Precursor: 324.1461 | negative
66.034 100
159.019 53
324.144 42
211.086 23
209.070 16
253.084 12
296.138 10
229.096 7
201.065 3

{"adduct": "[M-H]-", "formula": "C17H19N5O2", "fragments": "66.034 C4H4N-", "smiles": "c1(NC(=O)CCn2cccc2)ccc2nnn(C(C)C)c(=O)c2c1", "instrument": "Orbitrap ID-X", "collision_energy": "30% (normalized)"}
